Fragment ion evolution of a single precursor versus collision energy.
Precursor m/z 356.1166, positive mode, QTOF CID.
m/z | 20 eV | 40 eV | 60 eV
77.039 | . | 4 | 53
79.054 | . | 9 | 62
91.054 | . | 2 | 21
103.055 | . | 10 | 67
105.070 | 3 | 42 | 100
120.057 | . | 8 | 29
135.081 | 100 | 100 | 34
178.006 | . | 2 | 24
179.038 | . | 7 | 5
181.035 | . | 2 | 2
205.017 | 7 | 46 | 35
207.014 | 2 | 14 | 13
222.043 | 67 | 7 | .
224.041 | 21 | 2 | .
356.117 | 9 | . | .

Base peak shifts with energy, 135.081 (C9H11O+) first, then 105.070 (C8H9+) at the top of the ramp.
{"adduct": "[M+H]+", "fragments": "222.043 C10H9ClN3O+; 205.017 C10H6ClN2O+; 135.081 C9H11O+; 105.070 C8H9+; 103.055 C8H7+; 91.054 C7H7+; 79.054 C6H7+; 77.039 C6H5+", "formula": "C19H18ClN3O2", "smiles": "COc1cccc(C(C)NC(=O)c2c[nH]nc2-c2ccc(Cl)cc2)c1"}
